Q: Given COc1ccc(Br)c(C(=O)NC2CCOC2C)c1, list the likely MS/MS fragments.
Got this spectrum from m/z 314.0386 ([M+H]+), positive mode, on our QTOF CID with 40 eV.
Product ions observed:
+++ [>30%] at m/z 184.9601 [C7H6BrO+], 212.9553 [C8H6BrO2+].
++ [5-30%] at m/z 78.0471 [C6H6+], 154.9494 [C6H4Br+], 169.9367 [C6H3BrO+].
+ [<5%] at m/z 124.0530, 156.9647 [C6H6Br+].
Ion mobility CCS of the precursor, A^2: 159.1
